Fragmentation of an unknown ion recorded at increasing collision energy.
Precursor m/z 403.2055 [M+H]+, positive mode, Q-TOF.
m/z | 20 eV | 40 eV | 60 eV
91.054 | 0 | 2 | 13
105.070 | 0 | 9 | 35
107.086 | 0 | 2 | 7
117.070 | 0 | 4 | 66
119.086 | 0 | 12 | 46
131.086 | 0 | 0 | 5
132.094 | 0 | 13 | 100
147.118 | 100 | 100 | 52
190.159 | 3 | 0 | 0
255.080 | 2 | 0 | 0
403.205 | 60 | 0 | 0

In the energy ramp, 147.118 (C11H15+) starts as the base peak and 132.094 (C10H12+) ends as it.
FRAGMENTS	147.118 C11H15+; 132.094 C10H12+; 119.086 C9H11+; 117.070 C9H9+; 105.070 C8H9+; 91.054 C7H7+
FORMULA	C22H30N2O3S
SMILES	CN(CC(=O)Nc1cc(S(C)(=O)=O)ccc1C)Cc1ccc(C(C)(C)C)cc1
NAME	2-{[(4-tert-butylphenyl)methyl](methyl)amino}-N-(5-methanesulfonyl-2-methylphenyl)acetamide
